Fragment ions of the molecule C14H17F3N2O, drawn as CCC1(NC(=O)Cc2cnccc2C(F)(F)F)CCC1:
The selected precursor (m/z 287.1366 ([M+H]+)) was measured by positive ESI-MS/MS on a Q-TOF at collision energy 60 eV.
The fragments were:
92.0503 (0.107)
93.0579 (0.073) C6H7N+
95.0297 (0.034)
111.0487 (0.120)
112.0561 (0.088)
113.0202 (0.056) C6H3F2+
115.0359 (0.040)
126.0155 (0.038) C6H2F2N+
133.0263 (0.068)
140.0314 (0.274)
142.0467 (0.070) C7H6F2N+
146.0221 (0.094) C6H3F3N+
160.0375 (0.203) C7H5F3N+
161.0456 (1.000) C7H6F3N+
162.0532 (0.330) C7H7F3N+
188.0327 (0.353) C8H5F3NO+
Ion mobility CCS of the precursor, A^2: 167.3
